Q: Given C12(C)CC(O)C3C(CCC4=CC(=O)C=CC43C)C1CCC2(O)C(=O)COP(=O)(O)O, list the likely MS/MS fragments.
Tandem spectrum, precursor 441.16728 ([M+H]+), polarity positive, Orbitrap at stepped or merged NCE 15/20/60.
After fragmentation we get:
Product m/z,I(rel) [%]
91.05387,23
98.98380,18
105.06955,20
119.08518,26
121.06444,55
147.08003,95
171.08020,41
173.09582,19
237.12707,32
239.14266,24
265.15817,36
279.17402,27
289.15834,54
307.16908,100
325.17967,53
423.15676,25
